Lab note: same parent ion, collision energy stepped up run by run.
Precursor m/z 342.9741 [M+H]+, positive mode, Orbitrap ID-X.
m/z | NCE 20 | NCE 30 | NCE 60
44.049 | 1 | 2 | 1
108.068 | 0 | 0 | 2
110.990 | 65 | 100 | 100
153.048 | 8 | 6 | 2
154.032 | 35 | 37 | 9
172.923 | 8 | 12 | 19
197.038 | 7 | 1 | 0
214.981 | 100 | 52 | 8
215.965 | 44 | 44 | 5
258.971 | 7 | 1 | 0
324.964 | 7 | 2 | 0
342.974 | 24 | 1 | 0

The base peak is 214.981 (C7H8BrN2O+) when the collision energy is low and 110.990 (C5H3OS+) when it is high.
Fragments: 215.965 C7H7BrNO2+; 214.981 C7H8BrN2O+; 172.923 C5H2BrO2+; 154.032 C7H8NOS+; 110.990 C5H3OS+
Formula: C12H11BrN2O3S
Smiles: O=C(NCCNC(=O)c1cccs1)c1ccc(Br)o1
Name: 5-bromo-N-{2-[(2-thienylcarbonyl)amino]ethyl}-2-furamide
